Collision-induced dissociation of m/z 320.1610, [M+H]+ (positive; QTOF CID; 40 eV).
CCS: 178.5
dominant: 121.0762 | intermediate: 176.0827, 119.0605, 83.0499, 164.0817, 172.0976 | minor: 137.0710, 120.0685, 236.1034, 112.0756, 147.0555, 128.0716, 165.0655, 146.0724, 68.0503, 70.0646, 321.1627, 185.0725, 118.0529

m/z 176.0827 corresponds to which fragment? C9H10N3O+
Interpret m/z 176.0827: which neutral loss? C7H12O3
So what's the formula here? C16H21N3O4
What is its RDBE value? 8
Best-matching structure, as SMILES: O=C(O)CCN(C(=O)c1ccnc(C2CC2)n1)C1CCOCC1
